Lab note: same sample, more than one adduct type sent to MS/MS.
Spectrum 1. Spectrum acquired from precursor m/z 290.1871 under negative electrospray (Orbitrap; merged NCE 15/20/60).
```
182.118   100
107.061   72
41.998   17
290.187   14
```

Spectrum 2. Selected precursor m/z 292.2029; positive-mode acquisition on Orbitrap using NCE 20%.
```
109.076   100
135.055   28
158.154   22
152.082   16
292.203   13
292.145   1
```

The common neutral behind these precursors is 291.1944 from 290.1871 as [M-H]-; 291.1956 from 292.2029 as [M+H]+.
- Which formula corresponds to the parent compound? C16H25N3O2
- Fragmentation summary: from the [M+H]+ precursor, 158.154 C9H20NO+; 152.082 C7H10N3O+; 135.055 C7H7N2O+; 109.076 C6H9N2+
- Please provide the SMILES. C(C)(CO)(NC(=O)Nc1ccncc1C)C1CCCCC1
